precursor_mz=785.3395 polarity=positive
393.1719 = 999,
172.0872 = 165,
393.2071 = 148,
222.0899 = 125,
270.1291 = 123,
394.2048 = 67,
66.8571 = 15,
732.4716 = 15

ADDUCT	[2M+H]+
FORMULA	C22H21FN4O2
SMILES	CC(NC(=O)C1CC12CCOc1ccc(F)cc12)c1ccc(-n2cncn2)cc1
INSTRUMENT	Bruker timsTOF Pro 2
COLLISION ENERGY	60 eV
CCS	276.7
